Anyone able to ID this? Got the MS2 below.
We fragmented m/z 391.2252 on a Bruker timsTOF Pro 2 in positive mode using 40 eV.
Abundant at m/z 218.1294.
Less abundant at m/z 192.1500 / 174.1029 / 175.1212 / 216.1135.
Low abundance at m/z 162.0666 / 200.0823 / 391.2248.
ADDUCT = [M+H]+
NEUTRAL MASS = 390.2168
FORMULA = C22H26N6O
SMILES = Cn1cc(-c2ccccc2)c(NC(=O)NCc2ccnc(N3CCCCC3)c2)n1
